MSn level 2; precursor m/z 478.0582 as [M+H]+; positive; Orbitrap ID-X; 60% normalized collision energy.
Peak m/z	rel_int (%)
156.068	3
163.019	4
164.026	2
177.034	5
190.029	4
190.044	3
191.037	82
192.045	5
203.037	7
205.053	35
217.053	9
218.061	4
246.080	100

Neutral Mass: 477.0510
Candidate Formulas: C19H16ClN5O6S (-0.1 ppm), C10H15ClF6N7O4P (-1.4 ppm), C14H16N5O12P (-5.0 ppm); 219 CHNOPSFCl formulas within 5 ppm
Formula: C19H16ClN5O6S
Precursor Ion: C19H17ClN5O6S+
Smiles: S(=O)(=O)(c1ccc([N+](=O)[O-])cc1[N+](=O)[O-])N1CCN(c2ccnc3cc(Cl)ccc23)CC1
Name: VR23
